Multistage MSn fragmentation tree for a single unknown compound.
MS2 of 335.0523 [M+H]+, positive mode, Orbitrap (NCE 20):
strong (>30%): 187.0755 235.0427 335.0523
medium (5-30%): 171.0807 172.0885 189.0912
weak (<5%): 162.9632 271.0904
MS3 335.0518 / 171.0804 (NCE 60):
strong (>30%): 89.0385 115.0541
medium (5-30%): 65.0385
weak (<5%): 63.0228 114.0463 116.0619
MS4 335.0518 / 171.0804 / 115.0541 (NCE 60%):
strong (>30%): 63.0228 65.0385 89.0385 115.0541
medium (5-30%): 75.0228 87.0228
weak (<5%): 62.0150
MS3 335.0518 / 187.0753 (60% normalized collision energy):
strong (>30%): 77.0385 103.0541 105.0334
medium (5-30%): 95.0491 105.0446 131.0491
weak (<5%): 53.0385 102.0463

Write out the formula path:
C15H15N2O3S2+, minus C3H4N2O2S2 gives C12H11O+, minus C3H4O gives C9H7+
Formula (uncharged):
C15H14N2O3S2
Assigned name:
4-ethoxy-N-(1,3-thiazol-2-yl)-1-naphthalenesulfonamide
Enter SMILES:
CCOc1ccc(S(=O)(=O)Nc2nccs2)c2ccccc12
